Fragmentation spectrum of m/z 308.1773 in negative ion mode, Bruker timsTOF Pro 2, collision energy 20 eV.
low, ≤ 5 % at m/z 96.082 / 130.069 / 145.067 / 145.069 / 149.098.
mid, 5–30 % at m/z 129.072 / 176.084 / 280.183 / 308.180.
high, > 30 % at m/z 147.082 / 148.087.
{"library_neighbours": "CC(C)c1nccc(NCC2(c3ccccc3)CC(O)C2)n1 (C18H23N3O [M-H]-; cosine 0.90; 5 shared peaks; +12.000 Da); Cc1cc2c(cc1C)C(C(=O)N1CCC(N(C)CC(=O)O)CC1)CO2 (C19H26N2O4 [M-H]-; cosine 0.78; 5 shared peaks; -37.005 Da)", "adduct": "[M-H]-", "candidate_formulas": "C19H23N3O (+1.5 ppm), C11H27N5O3S (+3.6 ppm), C17H28NO2P (-3.8 ppm), C12H20FN9 (+6.5 ppm), C15H29ClFNO2 (-8.1 ppm); 16 CHNOPSFCl formulas within 10 ppm", "formula": "C19H23N3O", "fragments": "148.087 C8H10N3-; 147.082 C10H11O-; 129.072 C10H9-", "name": "(1s,3s)-3-{[(2-cyclopropyl-6-methylpyrimidin-4-yl)amino]methyl}-3-phenylcyclobutan-1-ol", "smiles": "Cc1cc(NCC2(c3ccccc3)CC(O)C2)nc(C2CC2)n1"}
